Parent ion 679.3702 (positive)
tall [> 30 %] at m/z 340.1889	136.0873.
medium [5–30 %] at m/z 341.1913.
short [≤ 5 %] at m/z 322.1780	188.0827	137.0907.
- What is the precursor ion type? [2M+H]+
- How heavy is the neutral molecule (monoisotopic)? 339.1808
- Elemental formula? C17H21N7O
- Can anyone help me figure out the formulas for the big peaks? 340.1889 C17H22N7O+, 136.0873 C7H10N3+
- Propose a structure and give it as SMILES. n1(C)nc(C)c2c(C(=O)NCCc3nnc4n3CCC4)cc(C)nc21
- MS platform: Bruker timsTOF Pro 2
- Which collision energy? stepped 20/40/60 eV
- Collision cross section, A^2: 243.4
